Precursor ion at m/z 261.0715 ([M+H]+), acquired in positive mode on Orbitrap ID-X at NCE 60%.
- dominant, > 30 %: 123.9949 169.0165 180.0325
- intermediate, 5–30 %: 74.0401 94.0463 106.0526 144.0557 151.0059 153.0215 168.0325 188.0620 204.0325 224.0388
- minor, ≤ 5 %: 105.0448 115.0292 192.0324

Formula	C10H11ClF2N4
Groups	primary amine; nitrile; pyridine; aryl chloride
Smiles	Cc1nc(NCC(F)(F)CN)c(Cl)cc1C#N
